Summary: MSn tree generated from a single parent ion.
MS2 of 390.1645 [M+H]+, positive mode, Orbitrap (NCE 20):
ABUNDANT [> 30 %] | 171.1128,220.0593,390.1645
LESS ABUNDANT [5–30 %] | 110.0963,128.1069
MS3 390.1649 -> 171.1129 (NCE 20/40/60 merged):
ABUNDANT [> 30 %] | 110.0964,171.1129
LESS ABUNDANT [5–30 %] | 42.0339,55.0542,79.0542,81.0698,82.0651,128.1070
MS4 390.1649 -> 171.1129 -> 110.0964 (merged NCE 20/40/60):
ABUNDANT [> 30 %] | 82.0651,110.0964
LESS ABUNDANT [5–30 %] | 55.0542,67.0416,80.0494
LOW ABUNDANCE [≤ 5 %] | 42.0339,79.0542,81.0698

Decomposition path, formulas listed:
C20H25FN3O2S+ -(C12H10FNS)-> C8H15N2O2+ -(CH3NO2)-> C7H12N+
1. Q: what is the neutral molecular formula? C20H24FN3O2S
2. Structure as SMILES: CC(C)(NC(=O)OC1CN2CCC1CC2)c1csc(-c2ccc(F)cc2)n1
3. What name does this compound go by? Ibiglustat
